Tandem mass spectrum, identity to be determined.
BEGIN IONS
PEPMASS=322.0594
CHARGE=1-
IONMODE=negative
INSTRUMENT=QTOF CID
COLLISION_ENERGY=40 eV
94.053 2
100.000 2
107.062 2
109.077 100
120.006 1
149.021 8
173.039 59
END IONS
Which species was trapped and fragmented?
[M-H]-
Q: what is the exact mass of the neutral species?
323.0664
The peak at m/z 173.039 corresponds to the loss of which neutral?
C4H2F3N3
Determine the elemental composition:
C10H12F3N5O2S
In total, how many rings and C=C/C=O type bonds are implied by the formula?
6
Does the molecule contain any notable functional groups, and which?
aniline nitrogen, sulfonamide, pyrazole, trifluoromethyl
What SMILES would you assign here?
Cc1nn(C)c(C)c1S(=O)(=O)Nc1cc(C(F)(F)F)n[nH]1
